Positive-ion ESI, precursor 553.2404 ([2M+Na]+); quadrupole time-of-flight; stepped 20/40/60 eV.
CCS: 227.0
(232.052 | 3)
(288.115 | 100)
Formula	C13H19N3OS
Smiles	CC=CCSC1CCCN(c2cnn(C)c2)C1=O
